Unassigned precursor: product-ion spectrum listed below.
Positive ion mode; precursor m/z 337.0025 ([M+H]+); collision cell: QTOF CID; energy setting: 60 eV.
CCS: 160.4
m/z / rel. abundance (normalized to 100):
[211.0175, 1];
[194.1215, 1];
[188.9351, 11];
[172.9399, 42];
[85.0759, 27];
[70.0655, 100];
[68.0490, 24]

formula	C11H14BrFN2O2S
smiles	CN(C1CCNC1)S(=O)(=O)c1ccc(F)cc1Br
